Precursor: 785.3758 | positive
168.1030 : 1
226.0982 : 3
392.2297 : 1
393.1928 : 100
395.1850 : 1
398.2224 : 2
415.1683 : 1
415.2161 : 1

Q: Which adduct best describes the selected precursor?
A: [2M+H]+
Q: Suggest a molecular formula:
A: C22H24N4O3
Q: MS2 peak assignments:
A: 393.1928 C22H25N4O3+
Q: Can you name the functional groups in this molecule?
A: amide; benzene ring; pyridine
Q: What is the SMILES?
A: CC(=O)NC(c1nc(-c2ccc(OCc3cccnc3)cc2)no1)C1CCCC1
Q: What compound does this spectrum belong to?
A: N-[cyclopentyl(3-{4-[(pyridin-3-yl)methoxy]phenyl}-1,2,4-oxadiazol-5-yl)methyl]acetamide
Q: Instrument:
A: Bruker timsTOF Pro 2
Q: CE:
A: 20 eV
Q: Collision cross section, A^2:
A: 275.4
